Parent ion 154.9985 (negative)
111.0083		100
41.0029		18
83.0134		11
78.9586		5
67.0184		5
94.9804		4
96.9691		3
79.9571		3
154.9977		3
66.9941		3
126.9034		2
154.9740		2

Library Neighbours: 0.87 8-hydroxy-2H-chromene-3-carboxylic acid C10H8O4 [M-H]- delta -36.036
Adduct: [M-H]-
Neutral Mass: 156.0059
Formula: C6H4O5
Precursor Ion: C6H3O5-
Fragments: 111.0083 C5H3O3-, 83.0134 C4H3O2-, 67.0184 C4H3O-
Neutral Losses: CO2 (carbon dioxide) to 111.0083
Rdbe: 5
Groups: carboxylic acid, furan
Name: 2,5-Furandicarboxylic acid
Smiles: O=C(O)c1ccc(C(=O)O)o1
Instrument: Orbitrap ID-X
Collision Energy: merged NCE 15/20/60
